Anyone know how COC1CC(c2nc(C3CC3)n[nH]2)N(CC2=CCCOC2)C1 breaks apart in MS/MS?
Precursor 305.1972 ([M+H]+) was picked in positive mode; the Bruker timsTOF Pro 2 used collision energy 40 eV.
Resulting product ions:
major, over 30%: 97.0660 / 100.0768 / 110.0722 / 175.0987 / 196.1346
moderate, 5 to 30%: 68.0510 / 136.0877 / 160.0877 / 164.1079 / 166.1237 / 190.0983 / 207.1249
CCS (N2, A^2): 173.8
